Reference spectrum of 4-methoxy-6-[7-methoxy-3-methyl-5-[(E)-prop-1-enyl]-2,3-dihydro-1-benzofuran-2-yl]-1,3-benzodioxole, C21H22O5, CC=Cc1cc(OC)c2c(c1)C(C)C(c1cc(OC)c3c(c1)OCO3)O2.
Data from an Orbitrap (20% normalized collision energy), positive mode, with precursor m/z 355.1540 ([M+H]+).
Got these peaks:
m/z 163.0756 height 12
m/z 165.0550 height 21
m/z 171.0808 height 22
m/z 179.0707 height 23
m/z 188.0836 height 24
m/z 191.0706 height 25
m/z 203.1071 height 100
m/z 355.1542 height 28
